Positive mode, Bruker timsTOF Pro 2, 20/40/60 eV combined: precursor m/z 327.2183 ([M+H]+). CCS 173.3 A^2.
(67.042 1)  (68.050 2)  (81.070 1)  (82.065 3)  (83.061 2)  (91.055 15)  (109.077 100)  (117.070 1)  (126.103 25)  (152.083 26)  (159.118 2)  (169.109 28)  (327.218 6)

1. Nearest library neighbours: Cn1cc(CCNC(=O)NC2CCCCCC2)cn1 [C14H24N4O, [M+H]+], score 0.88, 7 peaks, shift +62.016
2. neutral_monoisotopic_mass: 326.2107
3. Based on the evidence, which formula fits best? C19H26N4O
4. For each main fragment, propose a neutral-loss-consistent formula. 169.109 C7H13N4O+, 152.083 C7H10N3O+, 109.077 C6H9N2+
5. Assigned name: 1-(1-benzylcyclopentyl)-3-[2-(1-methyl-1H-pyrazol-4-yl)ethyl]urea
6. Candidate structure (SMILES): Cn1cc(CCNC(=O)NC2(Cc3ccccc3)CCCC2)cn1
